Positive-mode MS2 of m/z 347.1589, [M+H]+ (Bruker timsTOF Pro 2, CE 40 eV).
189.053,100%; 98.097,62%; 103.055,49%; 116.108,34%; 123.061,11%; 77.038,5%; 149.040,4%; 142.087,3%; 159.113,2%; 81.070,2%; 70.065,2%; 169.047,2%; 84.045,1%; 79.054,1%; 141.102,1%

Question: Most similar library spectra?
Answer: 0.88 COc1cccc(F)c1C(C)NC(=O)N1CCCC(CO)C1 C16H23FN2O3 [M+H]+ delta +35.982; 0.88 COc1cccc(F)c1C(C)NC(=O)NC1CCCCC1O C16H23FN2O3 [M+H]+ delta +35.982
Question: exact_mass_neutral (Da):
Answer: 346.1504
Question: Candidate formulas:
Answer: C16H21F3N2O3 (+3.5 ppm), C22H22N2S (+3.6 ppm), C16H27FN2OS2 (-9.4 ppm); 65 CHNOPSFCl formulas within 10 ppm
Question: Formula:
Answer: C16H21F3N2O3
Question: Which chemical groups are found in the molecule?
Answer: urea; benzene ring; morpholine; trifluoromethyl
Question: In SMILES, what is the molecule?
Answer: CC1CN(C(=O)NC(C)c2ccc(OC(F)(F)F)cc2)CC(C)O1
